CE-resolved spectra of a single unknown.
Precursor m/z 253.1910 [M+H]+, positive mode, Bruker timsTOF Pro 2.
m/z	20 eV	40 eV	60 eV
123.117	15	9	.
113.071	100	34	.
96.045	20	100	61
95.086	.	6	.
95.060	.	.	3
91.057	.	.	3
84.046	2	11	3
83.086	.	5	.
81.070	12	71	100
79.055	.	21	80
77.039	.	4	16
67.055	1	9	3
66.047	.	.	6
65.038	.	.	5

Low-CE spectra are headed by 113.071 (C5H9N2O+); high-CE spectra are headed by 81.070 (C6H9+).
formula: C14H24N2O2
smiles: Cc1cc(CNC(C)(CO)C2CCCCC2)on1
name: 2-cyclohexyl-2-{[(3-methyl-1,2-oxazol-5-yl)methyl]amino}propan-1-ol
